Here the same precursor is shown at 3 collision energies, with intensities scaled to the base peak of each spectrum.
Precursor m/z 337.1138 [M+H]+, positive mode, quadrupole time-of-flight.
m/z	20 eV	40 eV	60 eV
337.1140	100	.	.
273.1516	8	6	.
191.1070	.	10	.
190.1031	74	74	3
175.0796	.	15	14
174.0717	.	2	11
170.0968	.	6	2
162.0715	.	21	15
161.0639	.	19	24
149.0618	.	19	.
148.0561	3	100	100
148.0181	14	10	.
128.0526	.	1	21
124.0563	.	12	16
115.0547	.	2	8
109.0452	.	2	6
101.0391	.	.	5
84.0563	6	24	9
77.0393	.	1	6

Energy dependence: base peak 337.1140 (C15H18FN4O2S+) at low CE -> 148.0561 (C9H7FN+) at high CE.
Fragment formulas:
190.1031 C12H13FN+, 174.0717 C11H9FN+, 162.0715 C10H9FN+, 148.0561 C9H7FN+, 124.0563 C7H7FN+, 84.0563 C3H6N3+
Formula:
C15H17FN4O2S
What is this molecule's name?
7'-fluoro-1'-[(1-methyl-1H-1,2,3-triazol-4-yl)sulfonyl]-1',2'-dihydrospiro[cyclopentane-1,3'-indole]
Deduced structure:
Cn1cc(S(=O)(=O)N2CC3(CCCC3)c3cccc(F)c32)nn1
